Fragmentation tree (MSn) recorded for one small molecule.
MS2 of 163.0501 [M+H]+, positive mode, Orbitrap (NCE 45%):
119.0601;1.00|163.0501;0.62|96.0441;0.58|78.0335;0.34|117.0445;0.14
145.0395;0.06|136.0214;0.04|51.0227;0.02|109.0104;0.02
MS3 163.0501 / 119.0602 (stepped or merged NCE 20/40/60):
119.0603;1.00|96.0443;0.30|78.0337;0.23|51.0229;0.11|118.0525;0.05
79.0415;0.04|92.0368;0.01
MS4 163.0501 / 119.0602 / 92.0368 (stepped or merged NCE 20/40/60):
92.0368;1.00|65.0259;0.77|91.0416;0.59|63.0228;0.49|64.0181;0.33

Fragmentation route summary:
C8H7N2O2+, minus CO2 gives C7H7N2+, minus C2H3 gives C5H4N2+
formula	C8H6N2O2
smiles	O=C(O)c1cccc2nccn12
name	Imidazo[1,2-a]pyridine-5-carboxylic acid
